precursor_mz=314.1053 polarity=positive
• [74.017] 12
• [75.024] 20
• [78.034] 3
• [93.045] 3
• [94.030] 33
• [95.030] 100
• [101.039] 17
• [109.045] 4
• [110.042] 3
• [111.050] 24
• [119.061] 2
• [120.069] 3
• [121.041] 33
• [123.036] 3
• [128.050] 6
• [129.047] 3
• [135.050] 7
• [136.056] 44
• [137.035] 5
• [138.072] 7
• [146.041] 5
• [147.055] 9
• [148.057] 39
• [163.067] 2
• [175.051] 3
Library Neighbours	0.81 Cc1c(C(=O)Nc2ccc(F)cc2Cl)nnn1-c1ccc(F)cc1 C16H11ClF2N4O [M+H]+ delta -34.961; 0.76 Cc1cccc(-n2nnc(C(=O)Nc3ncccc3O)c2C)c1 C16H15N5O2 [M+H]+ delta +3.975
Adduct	[M+H]+
Formula	C15H12FN5O2
Fragments	137.035 C6H5N2O2+, 109.045 C7H6F+, 95.030 C6H4F+, 78.034 C5H4N+
Diagnostic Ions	109.045 = fluorobenzyl
Smiles	O=C(Nc1ncccc1O)c1nnn(-c2ccc(F)cc2)c1C
Instrument	Bruker timsTOF Pro 2
Collision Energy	60 eV
Ccs	173.1
